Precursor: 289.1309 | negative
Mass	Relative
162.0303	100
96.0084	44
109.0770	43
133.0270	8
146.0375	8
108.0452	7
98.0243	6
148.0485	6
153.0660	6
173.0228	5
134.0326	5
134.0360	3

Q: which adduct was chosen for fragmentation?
[M-H]-
Formula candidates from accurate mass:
C14H18N4O3 (+1.0 ppm), C12H20F2N4S (+1.7 ppm), C9H21F3N4OS (-2.2 ppm); 18 CHNOPSFCl formulas within 10 ppm
MolecularFormula:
C14H18N4O3
MS2 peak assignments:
146.0375 C7H4N3O-; 109.0770 C6H9N2-; 108.0452 C6H6NO-; 98.0243 C4H4NO2-; 96.0084 C4H2NO2-
Structure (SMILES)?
CCCn1cc(C(=O)N(C2CC2)C2CC(=O)NC2=O)cn1
Instrument:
Bruker timsTOF Pro 2
Which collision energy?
60 eV
Collision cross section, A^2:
171.4
